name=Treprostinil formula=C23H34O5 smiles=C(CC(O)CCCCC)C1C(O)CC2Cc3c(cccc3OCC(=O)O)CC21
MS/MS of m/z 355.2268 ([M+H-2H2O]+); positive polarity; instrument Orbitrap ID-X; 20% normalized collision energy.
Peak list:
mz,intensity,formula
81.0696,345,C6H9+
95.0852,858,C7H11+
109.1008,412,C8H13+
151.1478,799,C11H19+
191.0699,711,C11H11O3+
197.0961,261,C14H13O+
203.0701,999,C12H11O3+
215.0702,729,C13H11O3+
217.0859,640,C13H13O3+
243.1013,873,C15H15O3+
257.1169,404,C16H17O3+
355.2265,773,C23H31O3+
